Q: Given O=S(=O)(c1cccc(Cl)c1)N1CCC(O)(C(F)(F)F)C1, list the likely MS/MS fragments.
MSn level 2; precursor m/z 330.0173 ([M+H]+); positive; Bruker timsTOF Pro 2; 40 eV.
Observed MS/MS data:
# major, > 30 %
111.000
# moderate, 5–30 %
154.047, 138.053, 136.037, 139.006, 75.023
# minor, ≤ 5 %
91.036, 174.963, 92.032
CCS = 161.9
